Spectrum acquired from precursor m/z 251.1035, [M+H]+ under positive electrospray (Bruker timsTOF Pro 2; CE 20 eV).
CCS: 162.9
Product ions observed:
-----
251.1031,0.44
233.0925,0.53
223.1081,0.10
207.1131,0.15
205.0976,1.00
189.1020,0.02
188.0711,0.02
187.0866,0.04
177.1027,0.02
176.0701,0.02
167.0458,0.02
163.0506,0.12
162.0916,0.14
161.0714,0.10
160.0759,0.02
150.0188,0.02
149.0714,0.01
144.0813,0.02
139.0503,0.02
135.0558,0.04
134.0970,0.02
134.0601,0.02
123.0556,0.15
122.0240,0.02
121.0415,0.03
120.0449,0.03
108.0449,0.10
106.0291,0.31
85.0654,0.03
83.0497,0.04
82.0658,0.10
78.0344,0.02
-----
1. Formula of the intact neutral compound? C12H14N2O4
2. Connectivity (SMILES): O=C(NCC1CCCO1)c1ccnc(C(=O)O)c1
